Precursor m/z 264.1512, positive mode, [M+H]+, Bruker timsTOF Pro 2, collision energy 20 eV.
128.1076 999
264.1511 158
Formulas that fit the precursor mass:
C14H18FN3O (+2.0 ppm), C11H19F2N3O2 (-2.3 ppm), C7H15F2N9 (+7.9 ppm); 10 CHNOPSFCl formulas within 10 ppm
Write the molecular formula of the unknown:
C14H18FN3O
Peak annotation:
128.1076 C7H14NO+
Structural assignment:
CC1CN(Cc2nc3c(F)cccc3[nH]2)CC(C)O1
